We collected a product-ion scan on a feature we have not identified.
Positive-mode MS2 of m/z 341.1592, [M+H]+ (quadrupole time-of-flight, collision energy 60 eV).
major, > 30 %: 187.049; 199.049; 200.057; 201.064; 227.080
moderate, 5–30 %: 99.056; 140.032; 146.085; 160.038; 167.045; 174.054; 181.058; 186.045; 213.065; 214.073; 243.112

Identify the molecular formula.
C16H19F3N4O
What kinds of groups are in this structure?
aniline nitrogen, benzene ring, pyrrolidine, trifluoromethyl
Structure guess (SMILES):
CCc1nnc(CNc2cc(C(F)(F)F)ccc2N2CCCC2)o1
